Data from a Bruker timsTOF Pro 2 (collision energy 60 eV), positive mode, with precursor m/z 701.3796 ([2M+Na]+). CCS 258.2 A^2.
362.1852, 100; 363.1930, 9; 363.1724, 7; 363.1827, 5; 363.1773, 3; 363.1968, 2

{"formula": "C20H25N3O2"}
